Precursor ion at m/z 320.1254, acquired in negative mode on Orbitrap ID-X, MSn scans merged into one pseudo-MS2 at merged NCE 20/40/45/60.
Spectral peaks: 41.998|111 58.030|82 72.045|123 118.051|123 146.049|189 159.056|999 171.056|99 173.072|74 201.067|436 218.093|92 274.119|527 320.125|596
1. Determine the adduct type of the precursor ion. [M-H]-
2. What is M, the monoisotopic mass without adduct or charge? 321.1325
3. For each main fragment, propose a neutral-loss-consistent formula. 274.119 C14H16N3O3-; 201.067 C11H9N2O2-; 159.056 C9H7N2O-; 146.049 C8H6N2O-; 118.051 C4H8NO3-
4. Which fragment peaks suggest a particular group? 41.998 = cyanate
5. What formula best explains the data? C15H19N3O5
6. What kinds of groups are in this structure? carboxylic acid, amide, alcohol, benzene ring, imidazole
7. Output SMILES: CC(O)(CNC(=O)CCCc1ccc2[nH]c(=O)[nH]c2c1)C(=O)O
